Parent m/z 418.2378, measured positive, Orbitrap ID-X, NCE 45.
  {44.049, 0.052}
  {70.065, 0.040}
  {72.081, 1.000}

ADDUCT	[M+H]+
FORMULA	C27H31NO3
SMILES	CN(C)CCOc1ccc(C(=C(CCCO)c2ccccc2)c2ccc(O)cc2)cc1
